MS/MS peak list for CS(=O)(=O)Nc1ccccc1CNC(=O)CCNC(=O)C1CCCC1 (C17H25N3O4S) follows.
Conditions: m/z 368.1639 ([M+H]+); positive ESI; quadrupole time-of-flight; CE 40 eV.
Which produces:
- Strong, above 30% of base peak: 184.0430 [C8H10NO2S+]; 97.0651 [C6H9O+]
- Medium, 5-30%: 201.0695 [C8H13N2O2S+]; 186.0404; 168.1022 [C9H14NO2+]; 126.0917 [C7H12NO+]; 121.0760 [C7H9N2+]; 105.0577 [C7H7N+]; 98.0968 [C6H12N+]; 72.0444 [C3H6NO+]; 69.0698 [C5H9+]
- Weak, below 5%: 272.1050 [C11H18N3O3S+]; 255.0802 [C11H15N2O3S+]; 176.0940; 175.1107; 164.0946 [C9H12N2O+]; 121.0526 [C7H7NO+]; 114.0916 [C6H12NO+]; 93.0573 [C6H7N+]
CCS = 189.4
